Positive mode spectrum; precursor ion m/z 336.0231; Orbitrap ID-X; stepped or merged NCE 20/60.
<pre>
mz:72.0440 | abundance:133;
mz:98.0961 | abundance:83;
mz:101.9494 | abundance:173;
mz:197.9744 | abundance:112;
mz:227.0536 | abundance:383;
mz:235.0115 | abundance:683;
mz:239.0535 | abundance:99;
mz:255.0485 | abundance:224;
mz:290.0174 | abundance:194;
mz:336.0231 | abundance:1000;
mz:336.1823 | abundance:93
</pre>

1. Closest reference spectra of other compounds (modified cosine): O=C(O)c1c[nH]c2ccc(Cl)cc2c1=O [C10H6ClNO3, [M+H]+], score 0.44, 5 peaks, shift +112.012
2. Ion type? [M+H]+
3. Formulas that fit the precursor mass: C16H8ClF2NO3 (-0.8 ppm), C13H15Cl2NO3S (+2.5 ppm), C11H8ClF6NO2 (+3.1 ppm), C11H11ClF5NOS (-3.5 ppm); 50 CHNOPSFCl formulas within 5 ppm
4. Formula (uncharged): C16H8ClF2NO3
5. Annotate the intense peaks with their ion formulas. 290.0174 C15H7ClF2NO+, 255.0485 C15H7F2NO+, 227.0536 C14H7F2N+
6. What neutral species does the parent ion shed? CH2O2 (formic acid (or H2O + CO)) to 290.0174
7. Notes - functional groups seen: carboxylic acid; benzene ring; pyridine; aryl fluoride; aryl chloride
8. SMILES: O=C(O)c1cn(-c2ccc(F)cc2)c2cc(Cl)c(F)cc2c1=O
